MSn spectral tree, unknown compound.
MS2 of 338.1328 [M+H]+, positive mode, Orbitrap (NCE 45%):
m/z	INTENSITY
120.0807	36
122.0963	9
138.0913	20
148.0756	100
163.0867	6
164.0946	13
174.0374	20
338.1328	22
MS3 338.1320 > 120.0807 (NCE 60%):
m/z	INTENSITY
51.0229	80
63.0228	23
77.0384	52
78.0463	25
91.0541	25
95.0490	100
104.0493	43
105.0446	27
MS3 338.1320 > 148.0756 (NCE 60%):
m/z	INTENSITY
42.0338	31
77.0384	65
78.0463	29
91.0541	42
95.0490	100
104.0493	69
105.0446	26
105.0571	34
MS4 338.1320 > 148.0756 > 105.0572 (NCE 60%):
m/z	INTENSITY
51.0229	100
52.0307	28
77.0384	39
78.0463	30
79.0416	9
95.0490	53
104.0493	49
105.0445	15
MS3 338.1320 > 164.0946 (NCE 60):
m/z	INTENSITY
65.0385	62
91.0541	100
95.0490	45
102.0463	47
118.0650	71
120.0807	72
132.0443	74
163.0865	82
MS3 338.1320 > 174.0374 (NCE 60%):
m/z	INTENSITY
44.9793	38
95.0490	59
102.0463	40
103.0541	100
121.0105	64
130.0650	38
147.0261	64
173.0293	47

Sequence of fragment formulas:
C19H20N3OS+ -(C11H10N2OS)-> C8H10N+
C19H20N3OS+ -(C10H10N2S)-> C9H10NO+ -(C2H3O)-> C7H7N+
C19H20N3OS+ -(C10H8NS)-> C9H12N2O+
C19H20N3OS+ -(C9H12N2O)-> C10H8NS+
Question: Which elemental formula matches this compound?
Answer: C19H19N3OS
Question: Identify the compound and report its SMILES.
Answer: CN(C)c1cccc(C(=O)NCc2cncc(-c3cccs3)c2)c1
